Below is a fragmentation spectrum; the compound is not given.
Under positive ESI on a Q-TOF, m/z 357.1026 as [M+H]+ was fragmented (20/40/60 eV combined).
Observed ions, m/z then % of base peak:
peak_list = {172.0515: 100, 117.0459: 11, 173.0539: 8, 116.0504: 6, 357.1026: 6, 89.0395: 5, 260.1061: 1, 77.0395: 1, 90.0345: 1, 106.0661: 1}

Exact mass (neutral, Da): 356.0943. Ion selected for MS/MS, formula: C17H17N4O3S+. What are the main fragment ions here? 172.0515 C9H6N3O+, 116.0504 C8H6N+, 89.0395 C7H5+. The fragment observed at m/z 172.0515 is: C9H6N3O+. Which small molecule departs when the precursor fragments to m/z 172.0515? C8H11NO2S. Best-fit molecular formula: C17H16N4O3S. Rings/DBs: 12. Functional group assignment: amide, benzene ring. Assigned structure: O=S(C)(=O)c1ccc(C)c(NC(=O)c2cnn(-c3ccccc3)n2)c1.
